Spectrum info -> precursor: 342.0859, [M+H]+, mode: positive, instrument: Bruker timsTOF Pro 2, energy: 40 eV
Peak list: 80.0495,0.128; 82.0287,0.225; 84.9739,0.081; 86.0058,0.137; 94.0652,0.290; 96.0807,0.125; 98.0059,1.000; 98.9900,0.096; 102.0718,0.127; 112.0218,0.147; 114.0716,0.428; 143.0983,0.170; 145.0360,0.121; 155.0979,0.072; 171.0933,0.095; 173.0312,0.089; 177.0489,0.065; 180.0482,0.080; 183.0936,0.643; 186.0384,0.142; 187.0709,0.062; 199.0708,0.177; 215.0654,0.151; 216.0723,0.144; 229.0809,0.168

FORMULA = C13H16FN5OS2
SMILES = O=C(c1cnns1)N(C)CC1CC(F)CN1Cc1nccs1
